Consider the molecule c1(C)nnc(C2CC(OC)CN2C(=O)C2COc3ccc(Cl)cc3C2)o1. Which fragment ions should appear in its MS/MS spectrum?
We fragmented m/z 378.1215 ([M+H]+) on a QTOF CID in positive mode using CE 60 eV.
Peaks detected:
MZ|RelativeIntensity|assignment
68.050|100|C4H6N+
85.040|18|C3H5N2O+
100.076|53|C5H10NO+
103.054|59|C8H7+
131.049|11|C9H7O+
132.057|27|
139.031|35|C8H8Cl+
